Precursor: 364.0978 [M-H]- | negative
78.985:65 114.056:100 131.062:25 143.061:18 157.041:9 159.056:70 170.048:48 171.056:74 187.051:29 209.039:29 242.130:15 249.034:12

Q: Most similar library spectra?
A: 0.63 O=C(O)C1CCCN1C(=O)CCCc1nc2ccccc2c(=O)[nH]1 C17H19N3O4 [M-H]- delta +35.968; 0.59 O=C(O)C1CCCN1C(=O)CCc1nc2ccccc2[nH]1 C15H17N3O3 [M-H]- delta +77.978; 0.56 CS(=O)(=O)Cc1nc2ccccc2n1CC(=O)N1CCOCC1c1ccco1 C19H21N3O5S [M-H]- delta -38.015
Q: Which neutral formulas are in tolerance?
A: C16H19N3O5S (+1.5 ppm), C19H18F3NOS (-2.9 ppm), C18H17F2NO5 (-6.6 ppm), C16H20ClN5OS (-7.2 ppm), C8H22Cl2FN9S (-8.0 ppm); 110 CHNOPSFCl formulas within 10 ppm
Q: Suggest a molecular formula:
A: C16H19N3O5S
Q: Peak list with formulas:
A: 209.039 C9H9N2O2S-; 171.056 C10H7N2O-; 159.056 C9H7N2O-; 114.056 C5H8NO2-; 78.985 CH3O2S-
Q: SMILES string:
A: CS(=O)(=O)Cc1nc2ccccc2n1CC(=O)N1CCCC1C(=O)O
Q: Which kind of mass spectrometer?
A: Bruker timsTOF Pro 2
Q: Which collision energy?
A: 40 eV
Q: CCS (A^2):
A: 182.4
